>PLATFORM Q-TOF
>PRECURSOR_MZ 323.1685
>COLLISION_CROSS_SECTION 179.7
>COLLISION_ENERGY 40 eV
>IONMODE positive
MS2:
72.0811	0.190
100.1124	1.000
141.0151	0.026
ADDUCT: [M+H]+
CANDIDATE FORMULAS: C11H26N6OS2 (+0.8 ppm), C8H22ClF3N8 (+1.3 ppm), C16H20F2N4O (+2.2 ppm), C15H24F2O5 (+6.3 ppm), C18H23FO4 (+9.9 ppm); 29 CHNOPSFCl formulas within 10 ppm
FORMULA: C16H20F2N4O
PRECURSOR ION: C16H21F2N4O+
FRAGMENTS: 100.1124 C6H14N+; 72.0811 C4H10N+
RDBE: 8
SMILES: C(Cn1cc(NC(=O)c2c(F)cccc2F)cn1)N(CC)CC
